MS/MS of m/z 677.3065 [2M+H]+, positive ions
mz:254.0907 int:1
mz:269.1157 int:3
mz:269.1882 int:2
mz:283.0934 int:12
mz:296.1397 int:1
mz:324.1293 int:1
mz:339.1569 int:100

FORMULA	C17H18N6O2
SMILES	CN1C(=O)C(C)(C)COc2ccc(Nc3ncnc4[nH]ncc34)cc21
INSTRUMENT	Bruker timsTOF Pro 2
COLLISION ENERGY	stepped 20/40/60 eV
CCS	242.3
